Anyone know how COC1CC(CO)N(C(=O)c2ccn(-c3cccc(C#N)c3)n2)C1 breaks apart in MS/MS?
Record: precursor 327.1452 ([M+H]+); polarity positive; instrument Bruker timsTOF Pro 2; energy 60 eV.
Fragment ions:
strong (>30%): 114.034 141.045 [C9H5N2+] 196.051 [C11H6N3O+]
medium (5-30%): 102.034 [C7H4N+] 167.048 169.050
weak (<5%): 75.023 [C6H3+] 80.049 [C5H6N+] 82.065 [C5H8N+] 129.045 130.040 140.037 [C9H4N2+] 140.050
Collision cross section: 181.6
